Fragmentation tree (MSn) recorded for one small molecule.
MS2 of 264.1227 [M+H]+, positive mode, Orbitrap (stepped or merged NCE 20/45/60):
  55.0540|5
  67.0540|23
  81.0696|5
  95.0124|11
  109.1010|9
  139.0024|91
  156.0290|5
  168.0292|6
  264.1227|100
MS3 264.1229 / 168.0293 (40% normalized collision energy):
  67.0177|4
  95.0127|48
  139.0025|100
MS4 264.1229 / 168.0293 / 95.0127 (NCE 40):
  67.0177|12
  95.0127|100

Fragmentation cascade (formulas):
C14H18NO4+, minus C7H12 gives C7H6NO4+, minus C2H3NO2 gives C5H3O2+
1. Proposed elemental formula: C14H17NO4
2. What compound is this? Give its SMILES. O=C(O)c1ccc(C(=O)N2CC3CCCCC3C2)o1
